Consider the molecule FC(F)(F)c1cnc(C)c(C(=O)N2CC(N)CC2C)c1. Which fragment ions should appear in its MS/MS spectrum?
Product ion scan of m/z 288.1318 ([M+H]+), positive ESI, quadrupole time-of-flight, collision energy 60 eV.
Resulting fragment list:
#M/Z | intensity | annotation
82.065 | 0.04 | C5H8N+
83.030 | 0.04 | 
91.042 | 0.39 | C6H5N+
93.058 | 0.04 | C6H7N+
95.029 | 0.04 | 
110.040 | 0.03 | 
113.020 | 0.32 | 
120.025 | 0.13 | C7H3FN+
133.026 | 0.14 | 
140.031 | 0.95 | C7H4F2N+
142.047 | 0.03 | 
148.031 | 0.03 | 
160.038 | 1.00 | C7H5F3N+
162.054 | 0.07 | C7H7F3N+
188.032 | 0.08 | C8H5F3NO+
190.048 | 0.04 | C8H7F3NO+
